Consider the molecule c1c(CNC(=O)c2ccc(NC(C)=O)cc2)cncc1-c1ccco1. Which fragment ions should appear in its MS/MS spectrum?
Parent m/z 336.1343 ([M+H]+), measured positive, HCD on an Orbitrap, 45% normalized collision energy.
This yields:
94.065; 2 C6H8N+ | 120.044; 62 C7H6NO+ | 121.028; 20 | 130.065; 3 C9H8N+ | 158.060; 35 C10H8NO+ | 162.055; 100 C9H8NO2+ | 173.071; 3 C10H9N2O+ | 175.087; 21 C10H11N2O+ | 276.113; 2 C17H14N3O+ | 277.098; 2 C17H13N2O2+ | 294.124; 9 C17H16N3O2+ | 318.124; 9 C19H16N3O2+ | 336.134; 21 C19H18N3O3+
